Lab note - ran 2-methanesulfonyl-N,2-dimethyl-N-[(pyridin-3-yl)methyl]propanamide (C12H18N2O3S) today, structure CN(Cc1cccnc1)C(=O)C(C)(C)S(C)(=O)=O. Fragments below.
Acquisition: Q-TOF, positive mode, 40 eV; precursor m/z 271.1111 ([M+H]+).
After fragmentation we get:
mz = 80.0504, 92.0503, 93.0578, 94.0655, 104.0501, 120.0812, 121.0766, 191.1183
rel_int = 4, 10, 15, 8, 3, 3, 100, 2
